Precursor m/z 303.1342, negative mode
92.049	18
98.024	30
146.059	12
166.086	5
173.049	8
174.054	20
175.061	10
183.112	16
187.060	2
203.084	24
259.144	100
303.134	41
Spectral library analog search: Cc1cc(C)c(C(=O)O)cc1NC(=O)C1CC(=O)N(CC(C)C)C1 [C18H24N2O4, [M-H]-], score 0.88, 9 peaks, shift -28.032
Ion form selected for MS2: [M-H]-
So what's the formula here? C16H20N2O4
Structure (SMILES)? CC(C)CN1CC(C(=O)Nc2cccc(C(=O)O)c2)CC1=O
Which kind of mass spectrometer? Bruker timsTOF Pro 2
Energy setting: 20/40/60 eV combined
Collision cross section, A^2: 185.4
